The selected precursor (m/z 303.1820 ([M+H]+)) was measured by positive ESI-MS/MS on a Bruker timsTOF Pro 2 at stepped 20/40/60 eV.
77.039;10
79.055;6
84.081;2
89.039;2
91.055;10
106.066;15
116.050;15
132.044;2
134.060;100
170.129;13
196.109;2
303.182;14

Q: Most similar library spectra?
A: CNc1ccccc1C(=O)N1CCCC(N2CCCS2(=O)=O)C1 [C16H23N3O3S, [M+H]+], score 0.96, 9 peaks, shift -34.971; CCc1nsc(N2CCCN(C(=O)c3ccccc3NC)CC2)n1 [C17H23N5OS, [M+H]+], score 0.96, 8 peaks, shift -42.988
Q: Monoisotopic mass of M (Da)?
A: 302.1743
Q: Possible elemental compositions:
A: C16H22N4O2 (+1.5 ppm), C13H26ClF3N2 (+3.5 ppm), C15H26O6 (+5.9 ppm), C14H21F3N4 (+9.6 ppm); 16 CHNOPSFCl formulas within 10 ppm
Q: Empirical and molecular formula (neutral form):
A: C16H22N4O2
Q: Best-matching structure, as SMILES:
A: CNc1ccccc1C(=O)N1CCC(N2CCNC2=O)CC1
Q: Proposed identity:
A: 1-{1-[2-(methylamino)benzoyl]piperidin-4-yl}imidazolidin-2-one
